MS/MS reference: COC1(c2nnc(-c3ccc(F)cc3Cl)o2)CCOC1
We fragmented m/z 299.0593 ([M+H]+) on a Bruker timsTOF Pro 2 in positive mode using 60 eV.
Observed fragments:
mz,Int.,assignment
168.9973,33,C7H3ClFN2+
158.9819,12,
154.9940,100,
148.0306,2,
144.0027,6,
140.9899,5,
128.9905,32,C6H3ClF+
120.0241,13,
116.9905,72,
108.9843,9,C6H2Cl+
101.0590,4,C5H9O2+
100.0175,3,
74.0158,5,
73.0281,9,C3H5O2+
71.0493,26,C4H7O+
69.0332,4,C4H5O+
